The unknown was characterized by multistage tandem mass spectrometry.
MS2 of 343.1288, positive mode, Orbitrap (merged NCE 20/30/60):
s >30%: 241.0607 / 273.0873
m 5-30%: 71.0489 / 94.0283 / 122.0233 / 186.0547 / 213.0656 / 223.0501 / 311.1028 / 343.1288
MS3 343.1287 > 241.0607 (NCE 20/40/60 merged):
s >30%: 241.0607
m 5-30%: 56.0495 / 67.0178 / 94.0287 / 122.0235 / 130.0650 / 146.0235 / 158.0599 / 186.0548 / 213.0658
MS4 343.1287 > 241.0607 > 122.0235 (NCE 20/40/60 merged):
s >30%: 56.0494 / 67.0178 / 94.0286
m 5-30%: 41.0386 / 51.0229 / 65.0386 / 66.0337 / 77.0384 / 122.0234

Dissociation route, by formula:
C18H19N2O5+ -(C5H10O2)-> C13H9N2O3+ -(C7H5NO)-> C6H4NO2+
Q: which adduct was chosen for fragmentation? [M+H]+
Anyone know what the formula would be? C18H18N2O5
Which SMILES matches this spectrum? COC(=O)c1ccccc1NC(=O)c1ccnc(OC2CCOC2)c1
